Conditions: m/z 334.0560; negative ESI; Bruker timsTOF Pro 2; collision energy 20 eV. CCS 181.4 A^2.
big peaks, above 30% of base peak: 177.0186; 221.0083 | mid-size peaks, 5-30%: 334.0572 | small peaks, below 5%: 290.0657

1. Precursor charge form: [M-H]-
2. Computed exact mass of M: 335.0628
3. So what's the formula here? C16H14FNO4S
4. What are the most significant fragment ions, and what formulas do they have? 177.0186 C10H6FS-
5. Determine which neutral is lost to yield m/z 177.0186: C6H7NO4
6. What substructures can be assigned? carboxylic acid; amide; benzene ring; morpholine; thiophene; aryl fluoride
7. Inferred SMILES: O=C(O)C1COCCN1C(=O)c1ccc(-c2ccc(F)cc2)s1
8. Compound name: 4-[5-(4-fluorophenyl)thiophene-2-carbonyl]morpholine-3-carboxylic acid
